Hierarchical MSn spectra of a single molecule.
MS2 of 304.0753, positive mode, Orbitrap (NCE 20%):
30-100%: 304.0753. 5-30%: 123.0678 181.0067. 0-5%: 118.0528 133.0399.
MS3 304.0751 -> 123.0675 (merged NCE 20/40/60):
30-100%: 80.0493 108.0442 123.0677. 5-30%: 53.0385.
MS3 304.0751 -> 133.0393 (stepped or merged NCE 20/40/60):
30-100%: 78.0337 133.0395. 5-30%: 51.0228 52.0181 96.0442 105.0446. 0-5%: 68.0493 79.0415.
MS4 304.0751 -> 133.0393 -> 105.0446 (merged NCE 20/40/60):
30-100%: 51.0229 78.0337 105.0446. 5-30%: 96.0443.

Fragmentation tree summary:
C14H14N3O3S+ -(C7H5N2O2S)-> C7H9NO+
Q: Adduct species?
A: [M+H]+
Q: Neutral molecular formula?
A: C14H13N3O3S
Q: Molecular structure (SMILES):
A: COc1ccccc1NS(=O)(=O)c1c[nH]c2ncccc12
